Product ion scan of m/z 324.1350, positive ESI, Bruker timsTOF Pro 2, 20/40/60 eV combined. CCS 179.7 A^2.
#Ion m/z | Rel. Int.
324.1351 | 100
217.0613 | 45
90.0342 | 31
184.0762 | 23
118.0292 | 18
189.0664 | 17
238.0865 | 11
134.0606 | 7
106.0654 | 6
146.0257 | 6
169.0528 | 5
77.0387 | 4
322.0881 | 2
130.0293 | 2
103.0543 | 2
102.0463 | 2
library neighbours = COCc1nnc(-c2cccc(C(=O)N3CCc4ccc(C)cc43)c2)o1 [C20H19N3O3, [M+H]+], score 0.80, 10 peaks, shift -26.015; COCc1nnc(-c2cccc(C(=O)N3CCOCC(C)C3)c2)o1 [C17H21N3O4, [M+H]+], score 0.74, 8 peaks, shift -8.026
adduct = [M+H]+
neutral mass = 323.1270
candidate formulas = C11H17N9OS (+0.1 ppm), C18H17N3O3 (+2.3 ppm), C10H22ClN7OS (-5.5 ppm), C13H23FNO5P (-6.4 ppm), C16H16F3N3O (+9.8 ppm); 43 CHNOPSFCl formulas within 10 ppm
formula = C18H17N3O3
fragments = 217.0613 C11H9N2O3+; 189.0664 C10H9N2O2+; 134.0606 C8H8NO+; 118.0292 C7H4NO+; 106.0654 C7H8N+; 90.0342 C6H4N+; 77.0387 C6H5+
rdbe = 12
smiles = COCc1nnc(-c2cccc(C(=O)N(C)c3ccccc3)c2)o1
name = 3-[5-(methoxymethyl)-1,3,4-oxadiazol-2-yl]-N-methyl-N-phenylbenzamide
